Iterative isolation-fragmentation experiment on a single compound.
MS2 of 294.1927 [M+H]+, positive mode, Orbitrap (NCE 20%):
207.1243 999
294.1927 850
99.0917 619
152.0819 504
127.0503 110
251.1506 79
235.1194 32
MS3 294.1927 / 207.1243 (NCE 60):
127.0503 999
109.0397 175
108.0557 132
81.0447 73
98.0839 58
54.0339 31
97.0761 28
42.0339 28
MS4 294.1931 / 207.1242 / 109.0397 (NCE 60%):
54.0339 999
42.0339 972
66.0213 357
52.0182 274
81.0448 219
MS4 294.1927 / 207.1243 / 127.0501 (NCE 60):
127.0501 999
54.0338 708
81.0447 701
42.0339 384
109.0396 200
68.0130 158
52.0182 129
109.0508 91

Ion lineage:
C14H24N5O2+, minus C4H9NO gives C10H15N4O+, minus C5H10N2 gives C5H5N2O+
Give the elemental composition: C14H23N5O2
Please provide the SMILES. CC(C)NC(=O)CN1CCN(C(=O)c2cn(C)cn2)CC1
